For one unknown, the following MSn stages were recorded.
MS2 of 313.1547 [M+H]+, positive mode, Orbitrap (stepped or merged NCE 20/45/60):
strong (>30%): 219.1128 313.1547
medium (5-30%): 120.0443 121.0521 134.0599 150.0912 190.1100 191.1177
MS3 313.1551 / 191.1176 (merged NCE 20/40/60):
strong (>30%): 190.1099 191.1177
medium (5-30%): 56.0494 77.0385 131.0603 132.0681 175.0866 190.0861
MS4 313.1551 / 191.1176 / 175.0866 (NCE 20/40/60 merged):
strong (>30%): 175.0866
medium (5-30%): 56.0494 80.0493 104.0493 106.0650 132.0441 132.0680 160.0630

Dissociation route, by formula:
C18H21N2O3+, minus C7H6O2 gives C11H15N2O+, minus CH4 gives C10H11N2O+
formula: C18H20N2O3
smiles: COc1ccccc1N1CCN(C(=O)Oc2ccccc2)CC1
name: phenyl 4-(2-methoxyphenyl)piperazine-1-carboxylate
